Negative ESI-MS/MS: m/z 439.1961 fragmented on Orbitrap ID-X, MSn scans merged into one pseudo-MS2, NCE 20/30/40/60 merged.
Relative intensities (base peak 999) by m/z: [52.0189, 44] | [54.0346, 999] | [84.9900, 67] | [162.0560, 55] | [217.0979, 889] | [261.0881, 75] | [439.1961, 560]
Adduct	[M-H]-
Formula	C21H27F3N4O3
Smiles	COc1ccc(OC)c(-c2cc(C(=O)NCC3CCN(CC(F)(F)F)CC3)n(C)n2)c1
